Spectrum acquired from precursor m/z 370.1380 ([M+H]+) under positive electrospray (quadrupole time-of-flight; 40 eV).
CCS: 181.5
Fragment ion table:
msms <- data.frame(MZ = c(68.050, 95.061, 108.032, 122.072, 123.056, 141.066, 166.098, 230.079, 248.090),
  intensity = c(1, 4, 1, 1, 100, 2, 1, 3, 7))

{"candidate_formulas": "C18H22F2NO3P (+0.5 ppm), C17H18F3N3O3 (+1.9 ppm), C14H20ClF4N5 (-9.8 ppm); 94 CHNOPSFCl formulas within 10 ppm", "formula": "C17H18F3N3O3", "smiles": "CCc1nc[nH]c1C(=O)N1CCOC(c2cccc(OC(F)(F)F)c2)C1"}
